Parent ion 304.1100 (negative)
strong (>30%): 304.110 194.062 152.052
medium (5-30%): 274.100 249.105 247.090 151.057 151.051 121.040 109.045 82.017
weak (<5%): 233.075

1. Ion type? [M-H]-
2. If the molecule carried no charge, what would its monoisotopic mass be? 305.1176
3. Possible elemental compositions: C15H16FN3O3 (-1.0 ppm), C9H22Cl2FN5O (-4.2 ppm), C13H13F2N7 (-9.1 ppm); 38 CHNOPSFCl formulas within 10 ppm
4. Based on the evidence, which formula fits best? C15H16FN3O3
5. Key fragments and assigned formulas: 247.090 C13H12FN2O2-, 194.062 C10H9FNO2-, 152.052 C8H7FNO-, 151.057 C9H8FO-, 151.051 C7H7N2O2-, 121.040 C6H5N2O-, 109.045 C7H6F-, 82.017 C3H2N2O-
6. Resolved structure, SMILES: Cc1cc(C(=O)NC2COCC2Oc2cn[nH]c2)ccc1F
7. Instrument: Bruker timsTOF Pro 2
8. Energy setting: 20/40/60 eV combined
9. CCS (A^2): 177.9
